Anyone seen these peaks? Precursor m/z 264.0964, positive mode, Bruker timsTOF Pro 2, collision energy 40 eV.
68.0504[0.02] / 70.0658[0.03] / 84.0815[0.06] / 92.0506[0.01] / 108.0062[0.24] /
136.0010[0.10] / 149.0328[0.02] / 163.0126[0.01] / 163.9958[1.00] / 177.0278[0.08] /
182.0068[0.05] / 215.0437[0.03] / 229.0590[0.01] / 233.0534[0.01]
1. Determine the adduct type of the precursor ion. [M+H]+
2. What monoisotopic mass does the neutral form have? 263.0882
3. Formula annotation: C10H12F3N3O2
4. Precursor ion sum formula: C10H13F3N3O2+
5. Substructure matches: amide; primary amine; trifluoromethyl
6. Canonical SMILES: CN(C(=O)c1coc(C(F)(F)F)n1)C1CC(N)C1
